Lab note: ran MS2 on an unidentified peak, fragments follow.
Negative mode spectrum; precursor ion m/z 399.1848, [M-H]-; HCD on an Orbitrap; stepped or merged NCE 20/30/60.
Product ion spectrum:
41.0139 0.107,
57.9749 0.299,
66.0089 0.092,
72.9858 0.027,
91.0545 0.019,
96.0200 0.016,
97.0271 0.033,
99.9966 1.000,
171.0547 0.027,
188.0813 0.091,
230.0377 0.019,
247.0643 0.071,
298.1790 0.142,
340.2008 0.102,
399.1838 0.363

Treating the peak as [M-H]- leaves a neutral of 399.1848 + 1.0073 = 400.1921 Da.
Of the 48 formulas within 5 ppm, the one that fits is C21H28N4O2S (-3.1 ppm, RDBE 10).
Annotated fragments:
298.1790 C19H24NO2-, loss of C2H3N3S
247.0643 C11H11N4OS-, loss of C10H16O
99.9966 C2H2N3S-, loss of C19H25NO2
Candidate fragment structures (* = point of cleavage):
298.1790 *C(=O)C(Cc1ccccc1)NC(=O)C1CCC(C(C)C)CC1
247.0643 *NC(Cc1ccccc1)C(=O)Nc1nncs1
99.9966 *Nc1nncs1
Compound: N-)(2R)-1-oxo-3-phenyl-1-(1,3,4-thiadiazol-2-ylamino)propan-2-yl(-4-propan-2-ylcyclohexane-1-carboxamide. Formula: C21H28N4O2S. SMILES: c1(NC(=O)C(Cc2ccccc2)NC(=O)C2CCC(C(C)C)CC2)nncs1.
